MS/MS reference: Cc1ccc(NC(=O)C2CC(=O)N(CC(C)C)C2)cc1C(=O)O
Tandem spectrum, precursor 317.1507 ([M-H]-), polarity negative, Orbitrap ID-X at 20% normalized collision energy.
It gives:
106.0657 <0.042> C7H8N-, 166.0867 <0.199> C9H12NO2-, 184.0970 <0.028>, 188.0712 <0.081> C11H10NO2-, 217.0975 <0.154> C12H13N2O2-, 273.1601 <1.000> C16H21N2O2-, 317.1500 <0.690> C17H21N2O4-
